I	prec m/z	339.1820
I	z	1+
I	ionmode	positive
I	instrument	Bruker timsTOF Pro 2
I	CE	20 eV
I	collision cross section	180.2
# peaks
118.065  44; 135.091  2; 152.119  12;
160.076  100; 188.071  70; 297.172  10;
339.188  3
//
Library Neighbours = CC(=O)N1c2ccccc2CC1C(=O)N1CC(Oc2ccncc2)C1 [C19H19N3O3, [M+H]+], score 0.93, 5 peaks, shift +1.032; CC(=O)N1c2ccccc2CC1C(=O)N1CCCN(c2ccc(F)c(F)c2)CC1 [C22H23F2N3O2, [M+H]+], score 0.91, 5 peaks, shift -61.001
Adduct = [M+H]+
Candidate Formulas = C19H22N4O2 (+1.3 ppm), C11H23F5N4O2 (+1.8 ppm), C17H27N2O3P (-3.6 ppm), C18H26O6 (+5.3 ppm), C16H26N4O2S (-8.6 ppm); 39 CHNOPSFCl formulas within 10 ppm
Formula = C19H22N4O2
Fragments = 297.172 C17H21N4O+, 188.071 C11H10NO2+, 160.076 C10H10NO+, 152.119 C8H14N3+, 118.065 C8H8N+
Rdbe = 11
Smiles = c1ccc2c(c1)N(C(C)=O)C(C(=O)N1CCCC1c1cnn(C)c1)C2
Name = 1-[(2S)-2-[2-(1-methyl-1H-pyrazol-4-yl)pyrrolidine-1-carbonyl]-2,3-dihydro-1H-indol-1-yl]ethan-1-one
